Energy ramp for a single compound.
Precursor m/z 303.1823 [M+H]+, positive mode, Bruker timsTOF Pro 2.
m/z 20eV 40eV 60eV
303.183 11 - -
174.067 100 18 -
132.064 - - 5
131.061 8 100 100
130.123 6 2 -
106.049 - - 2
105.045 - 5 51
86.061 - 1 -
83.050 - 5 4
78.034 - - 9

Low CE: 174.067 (C9H8N3O+) most intense. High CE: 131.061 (C8H7N2+) most intense.
{"fragments": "174.067 C9H8N3O+; 131.061 C8H7N2+; 105.045 C6H5N2+", "formula": "C16H22N4O2", "smiles": "CCN(CC1CCOC1)C(=O)NCc1cn2ccccc2n1"}
